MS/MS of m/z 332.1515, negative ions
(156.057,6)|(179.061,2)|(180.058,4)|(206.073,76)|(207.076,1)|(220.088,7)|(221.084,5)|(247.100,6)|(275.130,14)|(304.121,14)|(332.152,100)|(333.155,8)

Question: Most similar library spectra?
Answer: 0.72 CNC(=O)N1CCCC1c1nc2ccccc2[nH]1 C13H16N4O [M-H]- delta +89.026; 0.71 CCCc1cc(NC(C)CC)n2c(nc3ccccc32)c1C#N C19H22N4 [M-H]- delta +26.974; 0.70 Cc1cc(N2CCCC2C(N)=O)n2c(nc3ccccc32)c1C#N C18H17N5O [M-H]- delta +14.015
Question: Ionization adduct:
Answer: [M-H]-
Question: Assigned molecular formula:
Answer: C19H19N5O
Question: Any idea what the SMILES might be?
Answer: CNC(=O)C1CCCN1c1cc(C)c(C#N)c2nc3ccccc3n12
Question: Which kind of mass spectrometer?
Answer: Bruker timsTOF Pro 2
Question: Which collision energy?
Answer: stepped 20/40/60 eV
Question: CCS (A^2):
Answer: 193.3
